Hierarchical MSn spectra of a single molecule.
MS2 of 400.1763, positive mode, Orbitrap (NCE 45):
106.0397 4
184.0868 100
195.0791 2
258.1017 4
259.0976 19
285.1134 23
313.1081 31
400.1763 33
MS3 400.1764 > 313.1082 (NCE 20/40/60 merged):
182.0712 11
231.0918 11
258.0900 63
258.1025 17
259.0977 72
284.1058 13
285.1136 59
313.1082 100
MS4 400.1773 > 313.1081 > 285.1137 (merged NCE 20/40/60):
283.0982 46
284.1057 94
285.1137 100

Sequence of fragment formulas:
C23H22N5O2+ -(C4H9NO)-> C19H13N4O+ -(CO)-> C18H13N4+
1. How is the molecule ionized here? [M+H]+
2. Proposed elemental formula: C23H21N5O2
3. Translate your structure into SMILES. O=C(c1cccc(Nc2c(-c3ccccc3)nc3cnccn23)c1)N1CCOCC1
4. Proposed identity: N-[3-(MORPHOLINE-4-CARBONYL)PHENYL]-2-PHENYLIMIDAZO[1,2-A]PYRAZIN-3-AMINE
